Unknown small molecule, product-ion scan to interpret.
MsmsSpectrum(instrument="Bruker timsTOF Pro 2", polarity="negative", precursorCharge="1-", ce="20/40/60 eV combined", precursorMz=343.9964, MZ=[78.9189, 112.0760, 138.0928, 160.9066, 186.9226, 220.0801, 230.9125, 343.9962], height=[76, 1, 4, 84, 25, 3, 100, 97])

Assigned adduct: [M-H]-. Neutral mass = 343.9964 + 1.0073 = 345.0037 Da.
The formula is C13H16BrNO3S (+0.7 ppm, RDBE 6).
Taking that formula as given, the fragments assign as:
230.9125 C7H4BrO2S-, loss of C6H11NO
186.9226 C6H4BrS-, loss of C7H11NO3
160.9066 C4H2BrS-, loss of C9H13NO3
138.0928 C8H12NO-, loss of C5H3BrO2S
78.9189 Br-, loss of C13H15NO3S; bromide
The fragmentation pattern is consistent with CCC1(C(=O)NC(Cc2sccc2Br)C(=O)O)CC1, formula C13H16BrNO3S.
